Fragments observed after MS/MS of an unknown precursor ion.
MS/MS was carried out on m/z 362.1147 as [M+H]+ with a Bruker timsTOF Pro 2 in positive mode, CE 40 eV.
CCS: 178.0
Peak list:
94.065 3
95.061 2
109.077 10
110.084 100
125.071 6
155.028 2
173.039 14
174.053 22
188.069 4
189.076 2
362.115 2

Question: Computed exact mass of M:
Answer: 361.1072
Question: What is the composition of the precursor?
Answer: C15H19F3N3O2S+
Question: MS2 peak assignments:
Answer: 188.069 C9H9F3N+, 174.053 C8H7F3N+, 110.084 C6H10N2+
Question: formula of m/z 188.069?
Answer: C9H9F3N+
Question: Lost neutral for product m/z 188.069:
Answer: C6H10N2O2S
Question: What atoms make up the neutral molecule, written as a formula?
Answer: C15H18F3N3O2S
Question: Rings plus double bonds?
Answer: 7
Question: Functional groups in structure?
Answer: aniline nitrogen; sulfonamide; benzene ring; pyrazole; trifluoromethyl
Question: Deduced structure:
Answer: CCN(c1ccc(C(F)(F)F)cc1)S(=O)(=O)c1c(C)nn(C)c1C
